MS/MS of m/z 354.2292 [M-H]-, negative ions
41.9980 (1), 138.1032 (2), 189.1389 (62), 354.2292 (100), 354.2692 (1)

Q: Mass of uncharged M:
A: 355.2372
Q: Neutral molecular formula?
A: C20H29N5O
Q: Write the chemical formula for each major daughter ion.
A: 189.1389 C12H17N2-
Q: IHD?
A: 9
Q: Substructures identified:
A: aniline nitrogen; urea; benzene ring; pyrazole
Q: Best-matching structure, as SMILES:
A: CCCc1cc(NC(=O)N2Cc3ccccc3N(C)CC2CC)n(C)n1
Q: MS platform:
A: Orbitrap ID-X
Q: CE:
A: NCE 20
